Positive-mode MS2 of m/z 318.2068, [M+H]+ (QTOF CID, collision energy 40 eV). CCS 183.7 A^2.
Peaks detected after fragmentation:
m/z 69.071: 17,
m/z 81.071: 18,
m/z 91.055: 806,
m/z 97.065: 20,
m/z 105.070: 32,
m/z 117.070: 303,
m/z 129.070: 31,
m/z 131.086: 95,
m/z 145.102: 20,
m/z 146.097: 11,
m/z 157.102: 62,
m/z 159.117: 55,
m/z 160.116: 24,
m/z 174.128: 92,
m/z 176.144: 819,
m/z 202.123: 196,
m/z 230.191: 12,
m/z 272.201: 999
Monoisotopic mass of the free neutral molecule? 317.1991. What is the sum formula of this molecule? C19H27NO3. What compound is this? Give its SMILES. C(c1ccccc1)C1CCN(C(=O)C(C)(C)CCC(=O)O)CC1.
